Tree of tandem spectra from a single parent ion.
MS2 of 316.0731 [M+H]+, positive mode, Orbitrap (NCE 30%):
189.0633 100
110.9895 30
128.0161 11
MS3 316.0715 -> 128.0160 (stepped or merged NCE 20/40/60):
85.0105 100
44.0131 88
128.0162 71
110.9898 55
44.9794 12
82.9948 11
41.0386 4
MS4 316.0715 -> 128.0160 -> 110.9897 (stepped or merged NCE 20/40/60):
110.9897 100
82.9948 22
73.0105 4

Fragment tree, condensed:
C13H13F3N3OS+ -(C8H7F3N2)-> C5H6NOS+ -(H3N)-> C5H3OS+
1. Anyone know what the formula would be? C13H12F3N3OS
2. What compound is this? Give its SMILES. Cc1cc(C(F)(F)F)nc(CCNC(=O)c2ccsc2)n1
